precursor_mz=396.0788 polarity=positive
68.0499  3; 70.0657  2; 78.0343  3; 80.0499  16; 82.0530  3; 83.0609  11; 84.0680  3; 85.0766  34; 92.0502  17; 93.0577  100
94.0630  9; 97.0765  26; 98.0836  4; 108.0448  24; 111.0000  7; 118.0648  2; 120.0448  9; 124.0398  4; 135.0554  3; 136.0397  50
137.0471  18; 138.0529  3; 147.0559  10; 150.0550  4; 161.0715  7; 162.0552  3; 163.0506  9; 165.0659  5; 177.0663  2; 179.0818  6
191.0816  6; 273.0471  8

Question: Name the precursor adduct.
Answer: [M+H]+
Question: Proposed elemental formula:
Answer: C17H18ClN3O4S
Question: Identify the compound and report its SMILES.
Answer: O=C(O)c1cccnc1CN1CCN(S(=O)(=O)c2cccc(Cl)c2)CC1
Question: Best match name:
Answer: 2-{[4-(3-chlorobenzenesulfonyl)piperazin-1-yl]methyl}pyridine-3-carboxylic acid
Question: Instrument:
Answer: Bruker timsTOF Pro 2
Question: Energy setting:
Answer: 60 eV
Question: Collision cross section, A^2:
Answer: 193.1
